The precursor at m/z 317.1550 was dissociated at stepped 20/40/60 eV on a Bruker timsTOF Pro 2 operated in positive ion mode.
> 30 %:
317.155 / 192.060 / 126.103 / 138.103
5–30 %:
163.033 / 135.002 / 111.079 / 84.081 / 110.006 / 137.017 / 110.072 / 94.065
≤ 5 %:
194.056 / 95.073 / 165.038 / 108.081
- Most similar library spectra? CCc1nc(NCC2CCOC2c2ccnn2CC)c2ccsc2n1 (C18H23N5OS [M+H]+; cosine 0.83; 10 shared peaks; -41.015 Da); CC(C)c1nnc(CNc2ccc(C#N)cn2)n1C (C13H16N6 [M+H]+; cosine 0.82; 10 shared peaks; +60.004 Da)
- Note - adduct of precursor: [M+H]+
- Which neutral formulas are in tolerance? C15H20N6S (+2.2 ppm), C12H26F2N2OS2 (+7.2 ppm), C12H26FO6P (+8.3 ppm), C12H24N6S2 (-8.4 ppm), C12H16N10O (-9.9 ppm); 43 CHNOPSFCl formulas within 10 ppm
- Anyone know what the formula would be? C15H20N6S
- Rings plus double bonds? 9
- Which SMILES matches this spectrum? CCc1nc(NCc2nnc(C(C)C)n2C)c2ccsc2n1
- What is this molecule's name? 2-ethyl-N-{[4-methyl-5-(propan-2-yl)-4H-1,2,4-triazol-3-yl]methyl}thieno[2,3-d]pyrimidin-4-amine
